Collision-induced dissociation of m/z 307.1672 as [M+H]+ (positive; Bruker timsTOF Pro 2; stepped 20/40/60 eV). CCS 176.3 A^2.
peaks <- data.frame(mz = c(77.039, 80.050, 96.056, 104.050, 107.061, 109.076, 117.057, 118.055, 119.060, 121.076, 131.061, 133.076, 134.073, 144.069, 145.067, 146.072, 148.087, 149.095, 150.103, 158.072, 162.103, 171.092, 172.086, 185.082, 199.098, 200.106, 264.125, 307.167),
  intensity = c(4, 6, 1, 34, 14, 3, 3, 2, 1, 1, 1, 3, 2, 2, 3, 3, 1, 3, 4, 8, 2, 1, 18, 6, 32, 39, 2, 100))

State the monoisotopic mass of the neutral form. 306.1593. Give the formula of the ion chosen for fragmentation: C17H19N6+. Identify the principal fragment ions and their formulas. 200.106 C11H12N4+, 199.098 C11H11N4+, 172.086 C10H10N3+. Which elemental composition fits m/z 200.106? C11H12N4+. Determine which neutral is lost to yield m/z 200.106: C6H7N2. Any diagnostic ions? 77.039 = phenyl. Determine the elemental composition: C17H18N6. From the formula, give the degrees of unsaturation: 12. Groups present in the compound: tertiary amine; benzene ring. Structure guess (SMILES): c1nc(CN2CCn3c(nnc3-c3ccccc3)C2)cnc1C. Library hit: 2-methyl-5-({3-phenyl-5H,6H,7H,8H-[1,2,4]triazolo[4,3-a]pyrazin-7-yl}methyl)pyrazine.
